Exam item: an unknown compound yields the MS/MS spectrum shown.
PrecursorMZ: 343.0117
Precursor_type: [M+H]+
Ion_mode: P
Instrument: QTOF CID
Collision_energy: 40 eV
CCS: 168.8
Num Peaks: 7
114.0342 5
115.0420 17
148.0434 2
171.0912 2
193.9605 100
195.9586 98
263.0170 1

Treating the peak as [M+H]+ leaves a neutral of 343.0117 - 1.0073 = 342.0044 Da.
Allowing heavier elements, C13H15BrN2O2S fits at +1.9 ppm (RDBE 7).
Fragment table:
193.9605 C8H5BrN+, loss of C5H11NO2S
115.0420 C8H5N+, loss of C5H11BrNO2S
114.0342 C8H4N+, loss of C5H12BrNO2S
The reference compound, c1c(C#N)ccc(Br)c1CN(C)C1CCS(=O)(=O)C1, has the formula C13H15BrN2O2S.
